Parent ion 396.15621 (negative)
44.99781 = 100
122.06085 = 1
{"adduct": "[M+HCOO]-", "formula": "C20H21N3O3", "rdbe": "12", "smiles": "Cn1c(=O)oc2ccc(CNC(=O)NCC3CC3c3ccccc3)cc21", "instrument": "Orbitrap ID-X", "collision_energy": "60% (normalized)"}
